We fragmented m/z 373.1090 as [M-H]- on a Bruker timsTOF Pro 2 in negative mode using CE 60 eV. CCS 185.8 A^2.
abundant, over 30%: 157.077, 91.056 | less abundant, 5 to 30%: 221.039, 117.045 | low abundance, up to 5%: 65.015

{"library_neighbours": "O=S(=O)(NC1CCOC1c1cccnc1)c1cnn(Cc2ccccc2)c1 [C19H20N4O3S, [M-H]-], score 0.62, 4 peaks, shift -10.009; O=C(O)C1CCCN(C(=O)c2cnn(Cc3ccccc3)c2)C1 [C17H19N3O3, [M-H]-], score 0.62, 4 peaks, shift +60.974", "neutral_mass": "374.1161", "formula": "C16H18N6O3S", "smiles": "C(c1ccccc1)n1cc(S(=O)(=O)Nc2ccn(CCC(N)=O)n2)cn1"}
